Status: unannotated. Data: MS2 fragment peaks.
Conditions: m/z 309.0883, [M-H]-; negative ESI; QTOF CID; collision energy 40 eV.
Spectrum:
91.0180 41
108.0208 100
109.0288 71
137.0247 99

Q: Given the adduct [M-H]-, what is the neutral mass? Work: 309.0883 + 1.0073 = 310.0956 Da.
formula_candidates=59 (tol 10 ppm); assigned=C17H14N2O4; error=+0.7 ppm; rdbe=12
So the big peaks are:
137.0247 C7H5O3-, loss of C10H8N2O
109.0288 C6H5O2-, loss of C11H8N2O2
108.0208 C6H4O2-, loss of C11H9N2O2
91.0180 C6H3O-, loss of C11H10N2O3
Annotation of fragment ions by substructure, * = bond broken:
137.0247 *Oc1ccc2c(c1)OCO2
The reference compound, N#Cc1cccc(C(=O)NCCOc2ccc3c(c2)OCO3)c1, has the formula C17H14N2O4.
